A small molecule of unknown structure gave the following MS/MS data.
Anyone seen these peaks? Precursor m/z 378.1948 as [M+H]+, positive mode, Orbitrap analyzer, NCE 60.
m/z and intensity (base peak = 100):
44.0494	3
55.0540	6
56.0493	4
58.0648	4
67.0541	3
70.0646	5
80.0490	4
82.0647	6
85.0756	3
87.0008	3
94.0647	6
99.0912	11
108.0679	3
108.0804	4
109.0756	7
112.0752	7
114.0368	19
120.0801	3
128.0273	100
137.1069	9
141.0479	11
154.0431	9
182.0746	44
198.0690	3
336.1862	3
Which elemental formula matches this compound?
C18H27N5O2S
Structure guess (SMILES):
CC(=O)N1CCN(CC#CCOC2CCN(c3nc(C)ns3)CC2)CC1
Name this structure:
1-[4-(4-{[1-(3-methyl-1,2,4-thiadiazol-5-yl)piperidin-4-yl]oxy}but-2-yn-1-yl)piperazin-1-yl]ethan-1-one
